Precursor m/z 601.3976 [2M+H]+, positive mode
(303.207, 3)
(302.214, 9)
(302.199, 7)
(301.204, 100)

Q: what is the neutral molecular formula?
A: C17H24N4O
Q: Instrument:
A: Bruker timsTOF Pro 2
Q: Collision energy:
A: 40 eV
Q: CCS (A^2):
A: 238.3
